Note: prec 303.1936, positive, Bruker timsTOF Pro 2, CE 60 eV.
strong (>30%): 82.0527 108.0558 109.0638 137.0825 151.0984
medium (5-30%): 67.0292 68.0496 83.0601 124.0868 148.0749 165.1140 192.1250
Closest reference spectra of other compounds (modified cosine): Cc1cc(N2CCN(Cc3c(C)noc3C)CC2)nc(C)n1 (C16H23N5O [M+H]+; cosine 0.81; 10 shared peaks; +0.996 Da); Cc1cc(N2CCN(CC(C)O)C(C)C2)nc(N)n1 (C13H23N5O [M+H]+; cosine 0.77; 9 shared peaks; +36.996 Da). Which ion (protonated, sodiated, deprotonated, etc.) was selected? [M+H]+. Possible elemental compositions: C15H22N6O (+2.7 ppm), C14H27ClN4O (-3.4 ppm), C15H30N2S2 (+4.2 ppm), C17H28F2S (-5.5 ppm), C19H26O3 (-6.2 ppm); 17 CHNOPSFCl formulas within 10 ppm. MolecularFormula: C15H22N6O. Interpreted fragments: 165.1140 C8H13N4+; 151.0984 C7H11N4+; 148.0749 C9H10NO+; 137.0825 C6H9N4+; 108.0558 C5H6N3+; 83.0601 C4H7N2+; 82.0527 C4H6N2+; 68.0496 C4H6N+. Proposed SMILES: Cc1cc(N2CCN(Cc3c(C)noc3C)CC2)nc(N)n1.
